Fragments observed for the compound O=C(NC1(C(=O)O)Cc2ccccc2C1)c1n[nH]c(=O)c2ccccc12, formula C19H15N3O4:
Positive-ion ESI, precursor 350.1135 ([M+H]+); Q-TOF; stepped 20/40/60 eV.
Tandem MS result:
s above 30% of base peak: 145.0401 [C8H5N2O+], 173.0359 [C9H5N2O2+], 174.1027, 304.1080 [C18H14N3O2+]
m 5-30%: 90.0343, 110.0209, 115.0550 [C9H7+], 117.0451 [C7H5N2+], 131.0736 [C9H9N+], 132.0807 [C9H10N+], 152.0669, 350.1158 [C19H16N3O4+]
w below 5%: 110.0247 [C5H4NO2+], 117.0583 [C8H7N+], 254.1291, 286.0941
